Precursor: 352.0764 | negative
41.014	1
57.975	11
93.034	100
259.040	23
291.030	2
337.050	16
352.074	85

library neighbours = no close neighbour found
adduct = [M-H]-
candidate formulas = C18H15N3O3S (+0.7 ppm), C14H18ClF2NO5 (-1.4 ppm), C13H16ClN7OS (+3.2 ppm), C13H10F3N7O2 (-3.2 ppm), C14H14F2N5O2P (-4.6 ppm); 50 CHNOPSFCl formulas within 5 ppm
formula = C18H15N3O3S
smiles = COc1ccc(O)c(-c2csc3nc(COc4ccccc4)nn23)c1
name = 2-[2-(Phenoxymethyl)thiazolo[3,2-b][1,2,4]triazol-6-yl]-4-methoxyphenol
instrument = Orbitrap ID-X
collision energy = NCE 20%
